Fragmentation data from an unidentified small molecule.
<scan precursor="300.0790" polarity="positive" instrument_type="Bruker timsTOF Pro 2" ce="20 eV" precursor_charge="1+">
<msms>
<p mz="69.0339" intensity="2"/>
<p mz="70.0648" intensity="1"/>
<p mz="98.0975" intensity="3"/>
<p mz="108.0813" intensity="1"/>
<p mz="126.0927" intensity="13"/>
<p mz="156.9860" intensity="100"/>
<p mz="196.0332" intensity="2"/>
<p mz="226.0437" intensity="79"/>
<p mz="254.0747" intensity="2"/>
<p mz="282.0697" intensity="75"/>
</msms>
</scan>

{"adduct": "[M+H]+", "neutral_mass": "299.0724", "neutral_losses": "H2O (water) to 282.0697", "formula": "C14H15ClFNO3", "name": "3-[1-(5-chloro-2-fluorophenyl)-N-cyclopropylformamido]-2-methylpropanoic acid", "smiles": "CC(CN(C(=O)c1cc(Cl)ccc1F)C1CC1)C(=O)O"}
